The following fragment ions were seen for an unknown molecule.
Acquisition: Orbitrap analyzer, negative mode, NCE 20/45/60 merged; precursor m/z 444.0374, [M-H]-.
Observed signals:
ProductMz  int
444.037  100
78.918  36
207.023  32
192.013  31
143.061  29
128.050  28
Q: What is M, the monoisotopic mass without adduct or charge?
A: 445.0460
Q: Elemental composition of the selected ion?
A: C20H19BrN3O2S-
Q: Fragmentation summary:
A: 207.023 C9H7N2O2S-, 192.013 C9H6NO2S-, 128.050 C9H6N-, 78.918 Br-
Q: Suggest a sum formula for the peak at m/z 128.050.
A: C9H6N-
Q: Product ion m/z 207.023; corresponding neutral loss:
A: C11H12BrN
Q: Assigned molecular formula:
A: C20H20BrN3O2S
Q: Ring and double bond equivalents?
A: 12
Q: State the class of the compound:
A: Organoheterocyclic compounds / Isoquinolines and derivatives
Q: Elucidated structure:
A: O=S(=O)(NCCNCC=Cc1ccc(Br)cc1)c1cccc2cnccc12
Q: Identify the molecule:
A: h-89
